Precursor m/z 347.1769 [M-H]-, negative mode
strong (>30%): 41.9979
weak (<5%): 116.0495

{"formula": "C22H24N2O2", "fragments": "41.9979 CNO-", "diagnostic_ions": "41.9979 = cyanate", "class": "Indoles and derivatives / Indoles", "smiles": "O=C(NCCc1c[nH]c2ccccc12)C1(c2ccccc2)CCOCC1", "instrument": "Orbitrap ID-X", "collision_energy": "60% (normalized)"}
